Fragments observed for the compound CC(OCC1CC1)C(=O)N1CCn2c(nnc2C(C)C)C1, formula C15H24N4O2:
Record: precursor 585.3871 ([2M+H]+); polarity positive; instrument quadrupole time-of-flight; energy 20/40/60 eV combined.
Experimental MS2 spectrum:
Peak m/z = 293.197 239.151 221.176 167.129
RA = 100 10 4 10
ion = [C15H25N4O2+] [C11H19N4O2+] [C12H21N4+] [C8H15N4+]
Ion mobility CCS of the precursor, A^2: 249.5
